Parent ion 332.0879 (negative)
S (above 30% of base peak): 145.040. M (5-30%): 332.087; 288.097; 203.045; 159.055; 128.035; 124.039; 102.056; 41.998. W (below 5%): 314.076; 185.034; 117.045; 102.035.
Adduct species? [M-H]-. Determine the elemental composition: C15H15N3O6. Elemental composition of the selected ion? C15H14N3O6-. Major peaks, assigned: 145.040 C8H5N2O-, 128.035 C5H6NO3-, 102.056 C4H8NO2-. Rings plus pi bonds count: 10. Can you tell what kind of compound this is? Organic acids and derivatives > Carboxylic acids and derivatives > Amino acids, peptides, and analogues. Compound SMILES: O=C(O)CCC(NC(=O)Cn1cnc2ccccc2c1=O)C(=O)O. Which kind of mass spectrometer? Orbitrap ID-X, MSn scans merged into one pseudo-MS2. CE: NCE 20/30/40/60 merged.
